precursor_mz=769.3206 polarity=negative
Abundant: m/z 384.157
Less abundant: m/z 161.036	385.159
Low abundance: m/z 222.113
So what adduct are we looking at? [2M-H]-. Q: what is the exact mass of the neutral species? 385.1638. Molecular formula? C20H23N3O5. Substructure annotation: carboxylic acid, amide, benzene ring, pyrrolidine, pyrimidine. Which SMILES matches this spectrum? O=C(O)C1CC2CCCCC2N1C(=O)CCn1c(=O)[nH]c(=O)c2ccccc21. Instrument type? Bruker timsTOF Pro 2. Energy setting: 20 eV. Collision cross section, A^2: 263.2.
